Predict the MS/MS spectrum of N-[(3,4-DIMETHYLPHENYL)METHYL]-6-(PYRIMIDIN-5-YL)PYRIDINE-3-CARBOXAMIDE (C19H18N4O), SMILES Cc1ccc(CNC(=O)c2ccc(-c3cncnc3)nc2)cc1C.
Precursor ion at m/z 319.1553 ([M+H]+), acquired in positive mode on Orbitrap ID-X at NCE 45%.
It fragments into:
- Intense: 119.085 [C9H11+], 186.066 [C10H8N3O+], 134.096 [C9H12N+], 201.077 [C10H9N4O+], 319.156 [C19H19N4O+]
- Moderate: 141.021, 213.077 [C11H9N4O+], 158.071 [C9H8N3+]
